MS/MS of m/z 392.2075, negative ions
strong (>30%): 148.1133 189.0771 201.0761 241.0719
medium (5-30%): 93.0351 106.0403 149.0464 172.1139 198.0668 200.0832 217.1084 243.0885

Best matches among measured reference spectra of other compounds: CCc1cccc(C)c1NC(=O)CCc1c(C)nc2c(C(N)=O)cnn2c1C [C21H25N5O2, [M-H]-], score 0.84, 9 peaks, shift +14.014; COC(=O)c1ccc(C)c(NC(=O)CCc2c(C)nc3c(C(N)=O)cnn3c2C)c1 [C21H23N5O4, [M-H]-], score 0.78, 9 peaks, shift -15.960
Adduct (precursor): [M-H]-
Possible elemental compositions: C16H32ClN5O4 (+1.3 ppm), C22H27N5O2 (-4.3 ppm), C14H29ClFN9O (-5.1 ppm), C19H30F3NO4 (+5.3 ppm); 48 CHNOPSFCl formulas within 10 ppm
What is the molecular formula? C22H27N5O2
Can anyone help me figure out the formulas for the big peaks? 241.0719 C12H9N4O2-; 201.0761 C10H9N4O-; 200.0832 C11H10N3O-; 189.0771 C9H9N4O-; 148.1133 C10H14N-
Double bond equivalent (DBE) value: 12
Elucidated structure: CCc1cccc(CC)c1NC(=O)CCc1c(C)nc2c(C(N)=O)cnn2c1C
Instrument: Bruker timsTOF Pro 2
Energy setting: 60 eV
CCS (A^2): 199.1
